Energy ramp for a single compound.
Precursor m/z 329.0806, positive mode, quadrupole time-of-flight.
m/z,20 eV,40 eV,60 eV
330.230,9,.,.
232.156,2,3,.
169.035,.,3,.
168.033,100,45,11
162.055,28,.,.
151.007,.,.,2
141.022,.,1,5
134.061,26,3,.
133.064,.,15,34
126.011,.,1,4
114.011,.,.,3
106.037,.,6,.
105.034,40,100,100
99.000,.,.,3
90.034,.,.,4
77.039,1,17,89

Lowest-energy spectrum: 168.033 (C7H7ClN3+) on top. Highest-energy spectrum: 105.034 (C7H5O+) on top.
So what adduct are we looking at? [M+H]+. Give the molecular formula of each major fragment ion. 168.033 C7H7ClN3+, 162.055 C9H8NO2+, 134.061 C8H8NO+, 105.034 C7H5O+, 77.039 C6H5+. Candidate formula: C16H13ClN4O2. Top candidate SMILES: O=C(CNC(=O)c1ccccc1)Nc1n[nH]c2c(Cl)cccc12.
